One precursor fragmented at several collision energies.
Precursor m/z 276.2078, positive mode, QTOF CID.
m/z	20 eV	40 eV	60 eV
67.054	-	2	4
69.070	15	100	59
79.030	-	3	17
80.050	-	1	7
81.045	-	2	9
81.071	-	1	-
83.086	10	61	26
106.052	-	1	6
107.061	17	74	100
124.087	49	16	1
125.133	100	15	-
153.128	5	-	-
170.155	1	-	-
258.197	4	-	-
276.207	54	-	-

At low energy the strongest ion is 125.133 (C9H17+), but at high energy 107.061 (C6H7N2+) outgrows it.
Adduct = [M+H]+
Formula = C16H25N3O
Smiles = CC1CC(C(=O)NC(C)c2cnccn2)CC(C)(C)C1
